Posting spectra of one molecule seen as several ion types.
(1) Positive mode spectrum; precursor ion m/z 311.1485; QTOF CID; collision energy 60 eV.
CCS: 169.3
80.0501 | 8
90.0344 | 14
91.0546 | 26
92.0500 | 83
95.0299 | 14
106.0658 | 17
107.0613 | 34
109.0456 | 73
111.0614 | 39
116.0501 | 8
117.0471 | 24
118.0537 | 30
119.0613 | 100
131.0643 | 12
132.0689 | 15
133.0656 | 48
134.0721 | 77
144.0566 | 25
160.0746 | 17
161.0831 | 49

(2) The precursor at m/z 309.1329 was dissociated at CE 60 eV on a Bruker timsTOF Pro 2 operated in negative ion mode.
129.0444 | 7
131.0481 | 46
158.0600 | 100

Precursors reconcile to 310.1412 from 311.1485 as [M+H]+; 310.1402 from 309.1329 as [M-H]-.
FORMULA: C15H17F3N4
FRAGMENTS: from the [M-H]- precursor, 158.0600 C8H6N4-, 129.0444 C8H5N2-
SMILES: FC(F)(F)C1CCCC(Nc2cccc(-c3nnc[nH]3)c2)C1
